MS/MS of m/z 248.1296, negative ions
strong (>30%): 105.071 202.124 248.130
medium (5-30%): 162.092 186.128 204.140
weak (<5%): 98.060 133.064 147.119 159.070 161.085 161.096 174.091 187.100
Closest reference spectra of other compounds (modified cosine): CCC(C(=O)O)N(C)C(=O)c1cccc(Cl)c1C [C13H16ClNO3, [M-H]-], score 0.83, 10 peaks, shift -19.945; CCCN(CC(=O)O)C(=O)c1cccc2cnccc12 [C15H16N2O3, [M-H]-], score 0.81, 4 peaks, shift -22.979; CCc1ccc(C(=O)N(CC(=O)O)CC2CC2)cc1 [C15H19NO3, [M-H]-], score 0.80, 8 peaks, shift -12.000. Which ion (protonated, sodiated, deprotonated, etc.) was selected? [M-H]-. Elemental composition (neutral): C14H19NO3. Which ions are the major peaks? 204.140 C13H18NO-, 202.124 C13H16NO-, 187.100 C12H13NO-, 186.128 C13H16N-, 162.092 C10H12NO-, 105.071 C8H9-. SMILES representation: C(CC)(C(=O)O)N(C)C(=O)c1ccc(CC)cc1. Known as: 2-[1-(4-ethylphenyl)-N-methylformamido]butanoic acid. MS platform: Bruker timsTOF Pro 2. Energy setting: 20 eV. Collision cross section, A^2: 164.9.
